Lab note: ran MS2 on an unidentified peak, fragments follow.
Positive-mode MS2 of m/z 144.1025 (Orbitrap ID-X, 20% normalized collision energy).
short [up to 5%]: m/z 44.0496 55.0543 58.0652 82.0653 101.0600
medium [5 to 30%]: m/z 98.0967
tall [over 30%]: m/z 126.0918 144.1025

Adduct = [M+H]+
Neutral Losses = H2O (water) to 126.0918, CH2O2 (formic acid (or H2O + CO)) to 98.0967
Formula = C7H13NO2
Smiles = CC1NCCCC1C(=O)O
